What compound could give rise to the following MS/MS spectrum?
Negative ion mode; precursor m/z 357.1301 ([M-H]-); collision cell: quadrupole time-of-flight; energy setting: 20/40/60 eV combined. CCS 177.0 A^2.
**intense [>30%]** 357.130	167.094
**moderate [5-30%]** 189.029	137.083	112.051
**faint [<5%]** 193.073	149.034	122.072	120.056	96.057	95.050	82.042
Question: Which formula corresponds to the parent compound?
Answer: C14H17F3N6O2
Question: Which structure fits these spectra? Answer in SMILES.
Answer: c1(C2OCCC2NC(=O)Cn2cc(C)c(C(F)(F)F)n2)nc(C)n[nH]1
